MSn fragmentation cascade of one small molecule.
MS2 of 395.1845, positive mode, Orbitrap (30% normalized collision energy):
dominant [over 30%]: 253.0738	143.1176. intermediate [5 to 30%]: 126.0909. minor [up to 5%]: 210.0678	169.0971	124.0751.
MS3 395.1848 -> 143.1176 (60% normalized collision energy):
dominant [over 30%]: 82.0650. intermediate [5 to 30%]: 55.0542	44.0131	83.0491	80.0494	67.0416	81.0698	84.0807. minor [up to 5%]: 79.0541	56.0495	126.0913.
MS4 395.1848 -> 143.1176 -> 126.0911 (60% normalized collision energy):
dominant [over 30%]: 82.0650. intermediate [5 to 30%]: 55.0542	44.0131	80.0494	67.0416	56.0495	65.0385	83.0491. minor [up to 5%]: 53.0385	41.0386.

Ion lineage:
C19H28ClN4O3+ -(C12H13ClN2O2)-> C7H15N2O+ -(H3N)-> C7H12NO+
Precursor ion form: [M+H]+
What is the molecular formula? C19H27ClN4O3
Structure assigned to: 4-(carbamoylmethyl)-N-[1-(5-chloro-2-methoxyphenyl)pyrrolidin-3-yl]piperidine-1-carboxamide
Compound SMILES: COc1ccc(Cl)cc1N1CCC(NC(=O)N2CCC(CC(N)=O)CC2)C1
